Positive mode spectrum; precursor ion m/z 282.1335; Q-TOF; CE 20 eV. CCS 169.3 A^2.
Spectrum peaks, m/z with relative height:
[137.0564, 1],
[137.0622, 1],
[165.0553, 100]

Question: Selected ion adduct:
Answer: [M+H]+
Question: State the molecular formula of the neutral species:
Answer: C14H19NO5
Question: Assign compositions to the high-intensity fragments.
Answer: 165.0553 C9H9O3+
Question: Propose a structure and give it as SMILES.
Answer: CCCOC(=O)CNC(=O)c1cc(OC)cc(OC)c1
